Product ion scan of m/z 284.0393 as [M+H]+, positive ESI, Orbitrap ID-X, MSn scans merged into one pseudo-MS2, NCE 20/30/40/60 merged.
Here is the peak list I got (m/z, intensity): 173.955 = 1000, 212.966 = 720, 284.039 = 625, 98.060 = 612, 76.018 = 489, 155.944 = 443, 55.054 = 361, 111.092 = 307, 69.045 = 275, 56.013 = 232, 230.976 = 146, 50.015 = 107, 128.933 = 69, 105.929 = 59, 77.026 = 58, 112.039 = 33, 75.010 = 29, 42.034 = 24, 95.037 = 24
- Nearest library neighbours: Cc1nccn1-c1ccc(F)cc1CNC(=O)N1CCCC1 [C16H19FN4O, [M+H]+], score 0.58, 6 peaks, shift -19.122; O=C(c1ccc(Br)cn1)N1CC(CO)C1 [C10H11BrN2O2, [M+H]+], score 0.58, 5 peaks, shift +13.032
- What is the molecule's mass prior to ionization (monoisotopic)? 283.0320
- Give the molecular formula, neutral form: C11H14BrN3O
- Annotate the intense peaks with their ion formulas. 212.966 C7H6BrN2O+; 155.944 C5H3BrN+; 111.092 C6H11N2+; 98.060 C5H8NO+; 76.018 C5H2N+; 69.045 C3H5N2+; 56.013 C2H2NO+; 55.054 C4H7+
- Resolved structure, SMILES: CN(C(=O)N1CCCC1)c1ccc(Br)cn1
